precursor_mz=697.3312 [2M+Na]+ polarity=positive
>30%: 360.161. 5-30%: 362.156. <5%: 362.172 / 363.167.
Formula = C18H27NO3S
Rdbe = 6
Instrument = Bruker timsTOF Pro 2
Collision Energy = stepped 20/40/60 eV
Ccs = 291.4
